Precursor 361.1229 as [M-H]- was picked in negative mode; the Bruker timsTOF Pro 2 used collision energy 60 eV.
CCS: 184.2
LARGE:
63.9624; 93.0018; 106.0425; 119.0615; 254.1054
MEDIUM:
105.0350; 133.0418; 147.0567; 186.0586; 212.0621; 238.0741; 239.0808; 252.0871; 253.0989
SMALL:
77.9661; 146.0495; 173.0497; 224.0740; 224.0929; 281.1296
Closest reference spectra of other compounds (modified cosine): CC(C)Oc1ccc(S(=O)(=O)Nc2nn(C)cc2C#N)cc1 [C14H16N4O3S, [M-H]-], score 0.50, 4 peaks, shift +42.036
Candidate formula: C18H22N2O4S
Peak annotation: 254.1054 C15H14N2O2-, 119.0615 C7H7N2-, 106.0425 C7H6O-, 93.0018 C2H5O2S-, 63.9624 O2S-
List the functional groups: amide, methoxy, aniline nitrogen, sulfonamide, benzene ring
Record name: N-(4-ethanesulfonamido-3-methylphenyl)-3-methoxy-4-methylbenzamide
Candidate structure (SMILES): CCS(=O)(=O)Nc1ccc(NC(=O)c2ccc(C)c(OC)c2)cc1C
